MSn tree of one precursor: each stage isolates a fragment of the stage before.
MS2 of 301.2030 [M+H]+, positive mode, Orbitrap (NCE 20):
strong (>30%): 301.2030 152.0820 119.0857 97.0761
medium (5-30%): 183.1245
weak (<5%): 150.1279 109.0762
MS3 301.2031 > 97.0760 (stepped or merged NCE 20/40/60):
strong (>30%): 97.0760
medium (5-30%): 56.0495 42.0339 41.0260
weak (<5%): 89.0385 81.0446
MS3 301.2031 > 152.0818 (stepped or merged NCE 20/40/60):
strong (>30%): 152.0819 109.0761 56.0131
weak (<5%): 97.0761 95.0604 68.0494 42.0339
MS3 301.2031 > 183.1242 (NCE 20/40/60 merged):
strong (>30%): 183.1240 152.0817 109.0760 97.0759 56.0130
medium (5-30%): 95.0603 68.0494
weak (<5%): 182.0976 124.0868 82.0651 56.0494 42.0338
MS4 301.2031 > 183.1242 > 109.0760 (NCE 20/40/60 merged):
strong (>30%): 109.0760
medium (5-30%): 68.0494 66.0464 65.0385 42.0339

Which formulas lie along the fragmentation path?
C17H25N4O+ -(C12H16N2O)-> C5H9N2+
C17H25N4O+ -(C10H15N)-> C7H10N3O+
C17H25N4O+ -(C9H10)-> C8H15N4O+ -(C2H6N2O)-> C6H9N2+
- Neutral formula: C17H24N4O
- Annotation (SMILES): Cc1ccc(C(C)N(C)C(=O)NCc2cc(C)nn2C)cc1
